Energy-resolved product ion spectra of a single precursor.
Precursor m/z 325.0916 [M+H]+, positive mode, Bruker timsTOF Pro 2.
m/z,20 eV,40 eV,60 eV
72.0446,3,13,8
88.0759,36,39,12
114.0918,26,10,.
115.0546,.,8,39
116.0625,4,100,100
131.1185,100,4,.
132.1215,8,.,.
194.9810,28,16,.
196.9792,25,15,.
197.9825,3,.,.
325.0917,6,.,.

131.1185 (C6H15N2O+) dominates at low energy and 116.0625 (C9H8+) at high energy.
{"fragments": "194.9810 C9H8Br+, 131.1185 C6H15N2O+, 116.0625 C9H8+, 115.0546 C9H7+, 114.0918 C6H12NO+, 88.0759 C4H10NO+, 72.0446 C3H6NO+", "formula": "C15H21BrN2O", "smiles": "CC(CC(=O)N(C)C)NC1CCc2c(Br)cccc21"}
